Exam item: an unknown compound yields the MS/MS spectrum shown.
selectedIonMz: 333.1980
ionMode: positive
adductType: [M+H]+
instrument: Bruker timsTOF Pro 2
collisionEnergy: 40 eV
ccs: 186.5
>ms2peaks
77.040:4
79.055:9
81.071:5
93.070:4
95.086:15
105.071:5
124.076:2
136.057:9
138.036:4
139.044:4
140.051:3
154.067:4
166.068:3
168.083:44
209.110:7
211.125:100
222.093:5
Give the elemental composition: C19H25FN2O2. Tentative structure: COc1cc(F)ccc1N1CCN(C(=O)C2CC2C2CCC2)CC1.
